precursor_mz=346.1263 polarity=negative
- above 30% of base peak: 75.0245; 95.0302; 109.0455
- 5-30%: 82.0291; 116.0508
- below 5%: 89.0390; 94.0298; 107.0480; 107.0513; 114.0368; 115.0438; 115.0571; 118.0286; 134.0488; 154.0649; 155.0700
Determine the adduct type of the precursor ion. [M-H]-. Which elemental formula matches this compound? C19H19F2NO3. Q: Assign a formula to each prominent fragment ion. 118.0286 C7H4NO-, 116.0508 C8H6N-, 109.0455 C7H6F-, 95.0302 C6H4F-, 82.0291 C4H4NO-, 75.0245 C6H3-. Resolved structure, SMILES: O=C(O)C(c1ccccc1F)N1CCC(O)(Cc2ccc(F)cc2)C1. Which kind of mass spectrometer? Bruker timsTOF Pro 2. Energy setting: 60 eV. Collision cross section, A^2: 262.9.
